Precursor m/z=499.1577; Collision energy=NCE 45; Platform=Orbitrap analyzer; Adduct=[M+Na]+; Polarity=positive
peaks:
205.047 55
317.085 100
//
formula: C24H28O10
fragments: 205.047 C9H10NaO4+
class: Lipids and lipid-like molecules > Prenol lipids > Terpene lactones
smiles: O=C(OC)C1(O)C(OC(C)=O)CCC2C3(CC(c4ccoc4)OC3=O)C(C)=CCC21C(=O)OC
